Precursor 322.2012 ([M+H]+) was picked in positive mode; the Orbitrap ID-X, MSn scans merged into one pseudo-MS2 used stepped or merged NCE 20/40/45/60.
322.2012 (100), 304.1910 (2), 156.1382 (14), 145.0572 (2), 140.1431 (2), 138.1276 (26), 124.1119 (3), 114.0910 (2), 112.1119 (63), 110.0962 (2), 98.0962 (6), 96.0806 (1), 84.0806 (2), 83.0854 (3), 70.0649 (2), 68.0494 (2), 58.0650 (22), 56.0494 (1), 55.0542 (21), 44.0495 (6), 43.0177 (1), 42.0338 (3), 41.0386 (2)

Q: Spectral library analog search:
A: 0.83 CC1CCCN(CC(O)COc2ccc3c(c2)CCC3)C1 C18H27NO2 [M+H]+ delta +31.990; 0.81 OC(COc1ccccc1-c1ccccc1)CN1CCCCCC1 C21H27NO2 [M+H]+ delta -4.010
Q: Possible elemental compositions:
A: C18H27NO4 (-0.3 ppm), C12H28N5O3P (+2.9 ppm), C19H23N5 (-4.4 ppm), C11H24FN7O3 (+4.5 ppm); 10 CHNOPSFCl formulas within 5 ppm
Q: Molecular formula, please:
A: C18H27NO4
Q: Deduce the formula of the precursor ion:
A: C18H28NO4+
Q: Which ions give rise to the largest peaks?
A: 156.1382 C9H18NO+, 138.1276 C9H16N+, 112.1119 C7H14N+, 98.0962 C6H12N+, 83.0854 C6H11+, 58.0650 C3H8N+, 55.0542 C4H7+, 44.0495 C2H6N+
Q: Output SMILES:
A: C1CCCCCN1CC(O)COc1ccc(C(C)=O)cc1OC
